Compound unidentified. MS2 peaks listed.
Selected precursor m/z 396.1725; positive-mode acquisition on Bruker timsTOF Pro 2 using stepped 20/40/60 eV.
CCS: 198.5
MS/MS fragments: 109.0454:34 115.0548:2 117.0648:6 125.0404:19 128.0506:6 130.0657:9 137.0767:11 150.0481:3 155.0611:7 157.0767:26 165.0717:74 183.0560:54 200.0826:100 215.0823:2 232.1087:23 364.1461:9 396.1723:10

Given [M+H]+, one obtains M = 396.1725 - 1.0073 = 395.1652 Da.
Only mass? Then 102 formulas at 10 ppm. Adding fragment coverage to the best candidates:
C15H22FN9OS 0.0 ppm, 100%
C19H23F2N3O4 -1.1 ppm, 100%
C13H24F2N7O3P +1.5 ppm, 100%
C22H22FN3O3 +1.8 ppm, 100%
C17H23ClFN7O +3.9 ppm, 100%
The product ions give C22H22FN3O3 and C19H23F2N3O4 the same support; formula: C22H22FN3O3 (+1.8 ppm, RDBE 13).
Working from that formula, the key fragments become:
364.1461 C21H19FN3O2+, loss of methanol (CH4O)
165.0717 C10H10FO+, loss of C12H13N3O2
137.0767 C9H10F+, loss of C13H13N3O3
125.0404 C7H6FO+, loss of C15H17N3O2
109.0454 C7H6F+, loss of C15H17N3O3; fluorobenzyl
Interpreted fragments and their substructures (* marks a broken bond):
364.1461 *Cc1c(C(=O)NC2CCCOc3cc(F)ccc32)cnn1-c1ccccc1
165.0717 *C1CCCOc2cc(F)ccc21
125.0404 *COc1cc(F)ccc1*
Correct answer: COCc1c(C(=O)NC2CCCOc3cc(F)ccc32)cnn1-c1ccccc1 with formula C22H22FN3O3
